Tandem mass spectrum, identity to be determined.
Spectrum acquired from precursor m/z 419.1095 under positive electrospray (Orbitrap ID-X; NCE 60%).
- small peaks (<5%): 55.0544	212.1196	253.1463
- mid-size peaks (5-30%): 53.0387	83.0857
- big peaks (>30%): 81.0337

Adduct [M+H]+ -> M = 419.1095 - 1.0073 = 418.1022 Da
Elemental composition C20H22N2O4S2 (+0.3 ppm, RDBE 11), picked from 126 formulas within 5 ppm.
What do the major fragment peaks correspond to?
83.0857 C6H11+, loss of C14H12N2O4S2
81.0337 C5H5O+, loss of C15H18N2O3S2
55.0544 C4H7+, loss of C16H16N2O4S2
53.0387 C4H5+, loss of C16H18N2O4S2
Substructure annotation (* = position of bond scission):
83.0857 *C1CCCCC1
81.0337 *Cc1ccco1
Annotation: CS(=O)(=O)c1ccc2nc(N(Cc3ccco3)C(=O)C3CCCCC3)sc2c1, C20H22N2O4S2
